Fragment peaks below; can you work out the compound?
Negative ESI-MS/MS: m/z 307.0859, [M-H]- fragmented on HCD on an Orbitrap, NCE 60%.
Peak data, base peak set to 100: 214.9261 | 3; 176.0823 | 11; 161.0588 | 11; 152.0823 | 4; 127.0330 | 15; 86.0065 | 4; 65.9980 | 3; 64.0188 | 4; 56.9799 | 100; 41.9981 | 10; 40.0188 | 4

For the [M-H]- case the neutral comes to 307.0859 + 1.0073 = 308.0932 Da.
Filtering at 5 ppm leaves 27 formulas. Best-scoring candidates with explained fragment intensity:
C8H16F4N4O2S +0.5 ppm, 85%
C8H17ClN8OS -0.9 ppm, 98%
C9H20F3N2O2PS -1.1 ppm, 79%
C13H16N4O3S -3.7 ppm, 98%
C11H15F3N4OS +4.3 ppm, 98%
Tied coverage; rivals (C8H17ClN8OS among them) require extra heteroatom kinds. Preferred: C13H16N4O3S, -3.7 ppm, RDBE 8.
Fragment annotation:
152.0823 C7H10N3O-, loss of C6H5NO2S
127.0330 C5H7N2S-, loss of C8H8N2O3
86.0065 C3H4NS-, loss of C10H11N3O3
41.9981 CNO-, loss of C12H15N3O2S; cyanate
40.0188 C2H2N-, loss of C11H13N3O3S
Rough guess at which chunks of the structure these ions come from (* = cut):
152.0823 *NC(=O)c1c(C)nn(C)c1C
127.0330 *NCCc1nc(*)cs1
86.0065 *c1csc(*)n1
Output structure Cc1nn(C)c(C)c1C(=O)NCCc1nc(C(=O)O)cs1, formula C13H16N4O3S.
